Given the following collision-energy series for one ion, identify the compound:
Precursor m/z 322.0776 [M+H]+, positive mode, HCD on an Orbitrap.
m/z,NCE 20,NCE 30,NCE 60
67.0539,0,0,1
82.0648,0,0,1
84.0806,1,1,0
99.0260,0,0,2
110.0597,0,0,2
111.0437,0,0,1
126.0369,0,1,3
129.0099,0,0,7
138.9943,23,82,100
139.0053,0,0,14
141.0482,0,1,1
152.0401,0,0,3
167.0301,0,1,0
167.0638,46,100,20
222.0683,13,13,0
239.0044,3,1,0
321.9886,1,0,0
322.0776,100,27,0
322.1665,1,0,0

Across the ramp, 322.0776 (C15H17ClN3OS+) is the base peak at the low end and 138.9943 (C7H4ClO+) at the high end.
Give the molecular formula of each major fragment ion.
222.0683 C12H13ClNO+, 167.0638 C8H11N2S+, 138.9943 C7H4ClO+
Give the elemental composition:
C15H16ClN3OS
Report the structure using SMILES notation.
Cc1nnc(C2CCCN(C(=O)c3ccc(Cl)cc3)C2)s1
